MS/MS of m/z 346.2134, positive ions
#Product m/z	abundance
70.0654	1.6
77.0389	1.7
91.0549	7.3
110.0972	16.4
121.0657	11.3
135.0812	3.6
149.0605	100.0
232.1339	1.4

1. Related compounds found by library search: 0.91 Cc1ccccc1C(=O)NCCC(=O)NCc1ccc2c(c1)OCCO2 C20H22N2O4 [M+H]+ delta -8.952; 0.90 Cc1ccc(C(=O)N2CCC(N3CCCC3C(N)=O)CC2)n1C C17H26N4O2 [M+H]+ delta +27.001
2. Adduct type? [M+H]+
3. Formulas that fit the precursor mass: C14H30F3N3OS (-0.1 ppm), C11H29ClFN7O2 (+1.7 ppm), C19H27N3O3 (+2.6 ppm), C14H25F2N7O (-7.9 ppm); 27 CHNOPSFCl formulas within 10 ppm
4. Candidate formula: C19H27N3O3
5. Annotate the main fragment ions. 149.0605 C9H9O2+, 135.0812 C9H11O+, 121.0657 C8H9O+, 110.0972 C7H12N+, 91.0549 C7H7+
6. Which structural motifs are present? amide; methoxy; tertiary amine; benzene ring; piperidine; pyrrolidine
7. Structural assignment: COc1cc(C(=O)N2CCC(N3CCCC3C(N)=O)CC2)ccc1C
8. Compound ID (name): 1-[1-(3-methoxy-4-methylbenzoyl)piperidin-4-yl]pyrrolidine-2-carboxamide
9. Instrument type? Bruker timsTOF Pro 2
10. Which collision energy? 40 eV
11. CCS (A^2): 192.1
